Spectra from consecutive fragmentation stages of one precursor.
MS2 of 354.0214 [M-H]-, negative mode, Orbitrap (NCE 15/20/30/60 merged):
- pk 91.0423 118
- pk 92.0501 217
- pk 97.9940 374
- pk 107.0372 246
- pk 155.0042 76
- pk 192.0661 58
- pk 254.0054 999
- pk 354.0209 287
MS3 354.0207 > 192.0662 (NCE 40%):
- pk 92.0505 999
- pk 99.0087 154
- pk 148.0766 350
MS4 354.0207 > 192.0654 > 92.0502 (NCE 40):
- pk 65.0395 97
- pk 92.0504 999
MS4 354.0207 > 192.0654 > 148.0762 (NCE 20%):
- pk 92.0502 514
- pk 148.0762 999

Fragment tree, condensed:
C13H12N3O5S2- -(C3H2N2O2S2)-> C10H10NO3- -(C4H4O3)-> C6H6N-
C13H12N3O5S2- -(C3H2N2O2S2)-> C10H10NO3- -(CO2)-> C9H10NO-
Formula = C13H13N3O5S2
Smiles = O=C(O)CCC(=O)Nc1ccc(S(=O)(=O)Nc2nccs2)cc1
Name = succinylsulfathiazole
